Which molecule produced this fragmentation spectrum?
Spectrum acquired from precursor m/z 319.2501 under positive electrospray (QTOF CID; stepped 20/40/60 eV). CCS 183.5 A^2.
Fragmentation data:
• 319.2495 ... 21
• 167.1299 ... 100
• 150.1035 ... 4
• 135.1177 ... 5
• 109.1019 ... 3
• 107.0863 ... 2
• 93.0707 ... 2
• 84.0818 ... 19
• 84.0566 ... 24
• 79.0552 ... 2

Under [M+H]+, neutral M equals 319.2501 - 1.0073 = 318.2428 Da.
8 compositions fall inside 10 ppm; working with C18H30N4O (+2.7 ppm; RDBE 6).
Breaking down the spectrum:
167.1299 C8H15N4+, loss of C10H16O
150.1035 C8H12N3+, loss of C10H19NO
135.1177 C10H15+, loss of C8H16N4O
84.0818 C5H10N+, loss of C13H21N3O; tetrahydropyridinium (piperidine type)
84.0566 C3H6N3+, loss of C15H25NO
Putative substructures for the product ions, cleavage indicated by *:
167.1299 *N1CCCCC1c1n[nH]c(C)n1
150.1035 *CCCCC(*)c1n[nH]c(C)n1
84.0818 *C1CCCCN1*
84.0566 *c1n[nH]c(C)n1
Structure: Cc1nc(C2CCCCN2C(=O)CC(C)C2CCCCC2)n[nH]1 (C18H30N4O).
Note: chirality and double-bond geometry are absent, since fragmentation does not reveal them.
